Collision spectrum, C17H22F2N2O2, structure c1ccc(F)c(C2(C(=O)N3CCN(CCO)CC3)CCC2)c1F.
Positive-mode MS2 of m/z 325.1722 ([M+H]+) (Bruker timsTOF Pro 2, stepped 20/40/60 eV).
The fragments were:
113.108   0.030 (C6H13N2+),
119.030   0.025 (C8H4F+),
127.036   1.000 (C7H5F2+),
139.036   0.062 (C8H5F2+),
147.061   0.028 (C10H8F+),
167.067   0.506 (C10H9F2+),
325.173   0.435 (C17H23F2N2O2+)
